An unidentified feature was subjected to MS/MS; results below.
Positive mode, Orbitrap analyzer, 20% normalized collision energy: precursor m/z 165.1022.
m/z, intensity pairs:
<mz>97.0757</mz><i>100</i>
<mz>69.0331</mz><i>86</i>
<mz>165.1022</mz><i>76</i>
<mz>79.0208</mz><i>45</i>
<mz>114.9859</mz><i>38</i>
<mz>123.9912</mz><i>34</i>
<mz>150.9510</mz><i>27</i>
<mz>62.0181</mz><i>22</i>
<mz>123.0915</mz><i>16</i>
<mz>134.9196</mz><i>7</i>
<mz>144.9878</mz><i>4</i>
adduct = [M+H-H2O]+
neutral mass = 182.1055
precursor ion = C9H13N2O+
fragments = 123.0915 C7H11N2+; 97.0757 C5H9N2+; 69.0331 C4H5O+
formula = C9H14N2O2
rdbe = 4
smiles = CC(CC(=O)O)n1nc(C)cc1C
